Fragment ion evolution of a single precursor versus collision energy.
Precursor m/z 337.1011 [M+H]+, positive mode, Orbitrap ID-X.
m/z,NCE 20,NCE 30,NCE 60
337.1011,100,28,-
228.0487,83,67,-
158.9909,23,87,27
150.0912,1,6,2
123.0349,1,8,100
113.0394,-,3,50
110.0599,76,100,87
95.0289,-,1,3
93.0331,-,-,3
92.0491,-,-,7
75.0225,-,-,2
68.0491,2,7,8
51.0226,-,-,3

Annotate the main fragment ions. 228.0487 C10H11FNO2S+; 158.9909 C6H4FO2S+; 110.0599 C6H8NO+. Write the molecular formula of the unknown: C16H17FN2O3S. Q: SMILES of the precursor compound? Cc1cccc(OC2CCN(S(=O)(=O)c3ccc(F)cc3)C2)n1.
